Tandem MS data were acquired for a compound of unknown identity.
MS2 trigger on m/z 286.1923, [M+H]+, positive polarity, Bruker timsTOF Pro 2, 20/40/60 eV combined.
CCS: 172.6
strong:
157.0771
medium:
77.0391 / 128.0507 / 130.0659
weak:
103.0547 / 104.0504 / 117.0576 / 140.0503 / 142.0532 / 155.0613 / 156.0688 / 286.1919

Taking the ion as [M+H]+, the neutral mass is 286.1923 - 1.0073 = 285.1850 Da.
Of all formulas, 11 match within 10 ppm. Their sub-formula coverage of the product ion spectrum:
C17H23N3O +3.2 ppm, 100%
C7H21F2N9O +4.6 ppm, 74%
C10H20FN9 +8.6 ppm, 16%
Most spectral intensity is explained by C17H23N3O; it sits at +3.2 ppm with RDBE 8.
Here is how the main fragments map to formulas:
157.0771 C10H9N2+, loss of C7H15NO
142.0532 C9H6N2+, loss of C8H18NO
128.0507 C9H6N+, loss of C8H18N2O
77.0391 C6H5+, loss of C11H19N3O; phenyl
Proposed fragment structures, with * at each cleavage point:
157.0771 *Cc1cnn(-c2ccccc2)c1
142.0532 *c1cnn(-c2ccccc2)c1
77.0391 *c1ccccc1
Formula C17H23N3O - structure OC(C)C1CCCCN1Cc1cnn(-c2ccccc2)c1.
